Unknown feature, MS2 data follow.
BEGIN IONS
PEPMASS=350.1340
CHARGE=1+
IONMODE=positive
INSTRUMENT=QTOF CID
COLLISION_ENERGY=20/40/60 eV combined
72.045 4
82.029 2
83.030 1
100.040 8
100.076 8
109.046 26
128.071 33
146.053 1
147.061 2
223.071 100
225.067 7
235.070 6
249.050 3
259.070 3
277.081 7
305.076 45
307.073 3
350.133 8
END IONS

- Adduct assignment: [M+H]+
- Which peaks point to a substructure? 109.046 = fluorobenzyl
- Which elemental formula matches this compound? C17H20FN3O2S
- Functional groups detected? amide; benzene ring; thiazole; aryl fluoride
- Putative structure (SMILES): CCNC(=O)CCC(=O)Nc1nc(C)c(Cc2ccc(F)cc2)s1
